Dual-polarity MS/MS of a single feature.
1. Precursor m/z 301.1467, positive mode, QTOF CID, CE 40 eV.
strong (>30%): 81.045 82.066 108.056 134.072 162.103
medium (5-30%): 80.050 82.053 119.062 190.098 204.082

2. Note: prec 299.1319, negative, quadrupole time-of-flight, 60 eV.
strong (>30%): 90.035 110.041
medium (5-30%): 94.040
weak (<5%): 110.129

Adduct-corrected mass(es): 300.1394 from 301.1467 as [M+H]+, 300.1392 from 299.1319 as [M-H]-.
Proposed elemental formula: C16H17FN4O
Annotate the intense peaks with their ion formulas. from the [M+H]+ precursor, 190.098 C10H12N3O+; 108.056 C5H6N3+; 82.066 C5H8N+; 81.045 C4H5N2+; 80.050 C5H6N+
In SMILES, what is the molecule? O=C(Nc1cccc(F)c1)C1CCN(c2cnccn2)CC1
What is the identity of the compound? N-(3-fluorophenyl)-1-(pyrazin-2-yl)piperidine-4-carboxamide
